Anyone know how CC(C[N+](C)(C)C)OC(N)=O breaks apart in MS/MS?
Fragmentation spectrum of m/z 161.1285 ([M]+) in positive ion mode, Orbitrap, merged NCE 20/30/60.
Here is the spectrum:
102.0548 999 C4H8NO2+
59.0490 462 C3H7O+
60.0807 129 C3H10N+
161.1288 94 C7H17N2O2+
41.0386 90 C3H5+
44.0131 36 CH2NO+
